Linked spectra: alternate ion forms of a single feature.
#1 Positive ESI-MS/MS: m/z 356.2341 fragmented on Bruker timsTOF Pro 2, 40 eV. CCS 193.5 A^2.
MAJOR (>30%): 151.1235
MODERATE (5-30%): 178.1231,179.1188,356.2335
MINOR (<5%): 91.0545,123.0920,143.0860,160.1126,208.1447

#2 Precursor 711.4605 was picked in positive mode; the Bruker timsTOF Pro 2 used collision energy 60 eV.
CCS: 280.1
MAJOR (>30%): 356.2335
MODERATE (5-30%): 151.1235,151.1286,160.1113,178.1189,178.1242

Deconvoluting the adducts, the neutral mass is 355.2268 from 356.2341 as [M+H]+, 355.2266 from 711.4605 as [2M+H]+.
1. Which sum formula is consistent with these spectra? C21H29N3O2
2. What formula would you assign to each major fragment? from the [M+H]+ precursor, 179.1188 C10H15N2O+; 178.1231 C11H16NO+; 160.1126 C11H14N+; 151.1235 C9H15N2+; 123.0920 C7H11N2+
3. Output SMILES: CCc1nn(C)c(CC)c1CC(=O)N1CCC(CO)(c2ccccc2)C1
